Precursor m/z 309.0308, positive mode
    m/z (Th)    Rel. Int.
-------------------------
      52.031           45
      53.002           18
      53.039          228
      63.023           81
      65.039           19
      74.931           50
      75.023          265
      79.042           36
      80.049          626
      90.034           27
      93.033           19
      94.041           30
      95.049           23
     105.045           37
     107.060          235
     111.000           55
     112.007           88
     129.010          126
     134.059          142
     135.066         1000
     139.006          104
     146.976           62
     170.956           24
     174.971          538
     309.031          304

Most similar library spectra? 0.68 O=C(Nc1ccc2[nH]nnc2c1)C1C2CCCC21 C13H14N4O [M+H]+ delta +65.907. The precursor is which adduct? [M+H]+. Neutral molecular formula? C13H10Cl2N4O. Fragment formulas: 174.971 C7H5Cl2O+, 135.066 C6H7N4+, 134.059 C6H6N4+. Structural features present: phenol; aniline nitrogen; benzene ring; aryl chloride. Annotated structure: Oc1c(Cl)cc(Cl)cc1CNc1ccc2n[nH]nc2c1. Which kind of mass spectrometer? Orbitrap ID-X, MSn scans merged into one pseudo-MS2. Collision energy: merged NCE 20/40/45/60.
